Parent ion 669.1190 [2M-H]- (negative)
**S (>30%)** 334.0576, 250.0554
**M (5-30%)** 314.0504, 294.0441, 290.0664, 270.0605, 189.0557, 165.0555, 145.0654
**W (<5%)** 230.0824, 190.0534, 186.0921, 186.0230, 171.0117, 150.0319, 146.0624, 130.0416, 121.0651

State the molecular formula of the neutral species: C13H15F2NO5S. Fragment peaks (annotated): 294.0441 C13H12NO5S-, 270.0605 C12H13FNO3S-. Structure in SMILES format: c1(C(=O)O)ccc(S(=O)(=O)NC2(C)CC(F)(F)C2)cc1OC. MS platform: Bruker timsTOF Pro 2. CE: 20/40/60 eV combined. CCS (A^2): 237.5.
